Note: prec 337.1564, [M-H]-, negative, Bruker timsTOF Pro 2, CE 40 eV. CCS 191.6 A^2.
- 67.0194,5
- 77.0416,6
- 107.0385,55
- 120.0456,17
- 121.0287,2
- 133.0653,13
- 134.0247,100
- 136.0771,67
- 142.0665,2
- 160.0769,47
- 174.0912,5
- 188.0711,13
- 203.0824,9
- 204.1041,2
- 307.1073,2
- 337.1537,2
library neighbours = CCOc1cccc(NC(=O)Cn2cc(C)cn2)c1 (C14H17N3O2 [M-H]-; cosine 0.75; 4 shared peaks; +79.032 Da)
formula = C20H22N2O3
rdbe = 11
smiles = CCOc1cccc(NC(=O)C2CCN(C(=O)c3ccccc3)C2)c1
